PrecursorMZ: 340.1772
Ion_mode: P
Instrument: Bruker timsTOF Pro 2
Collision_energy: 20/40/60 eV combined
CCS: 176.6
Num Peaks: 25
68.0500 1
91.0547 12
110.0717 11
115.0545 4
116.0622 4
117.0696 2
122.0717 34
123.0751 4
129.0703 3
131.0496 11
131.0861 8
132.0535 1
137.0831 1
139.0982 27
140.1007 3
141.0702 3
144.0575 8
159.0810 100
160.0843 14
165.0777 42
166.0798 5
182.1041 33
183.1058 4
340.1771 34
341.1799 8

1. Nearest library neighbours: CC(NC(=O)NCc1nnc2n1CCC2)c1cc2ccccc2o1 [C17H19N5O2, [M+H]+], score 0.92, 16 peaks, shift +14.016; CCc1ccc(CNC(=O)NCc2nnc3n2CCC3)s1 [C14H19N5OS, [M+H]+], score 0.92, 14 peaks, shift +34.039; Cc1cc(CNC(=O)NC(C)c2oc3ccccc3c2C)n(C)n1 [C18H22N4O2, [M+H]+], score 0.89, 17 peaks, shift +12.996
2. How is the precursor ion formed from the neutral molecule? [M+H]+
3. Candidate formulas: C18H21N5O2 (+1.2 ppm), C15H27F2NO3S (+5.8 ppm), C10H26ClN9S (-6.2 ppm), C16H20F3N5 (+8.4 ppm), C15H25N5O2S (-8.8 ppm); 33 CHNOPSFCl formulas within 10 ppm
4. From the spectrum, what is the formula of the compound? C18H21N5O2
5. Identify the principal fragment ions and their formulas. 182.1041 C7H12N5O+; 165.0777 C7H9N4O+; 159.0810 C11H11O+; 139.0982 C6H11N4+; 122.0717 C6H8N3+
6. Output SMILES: Cc1c(C(C)NC(=O)NCc2nnc3n2CCC3)oc2ccccc12
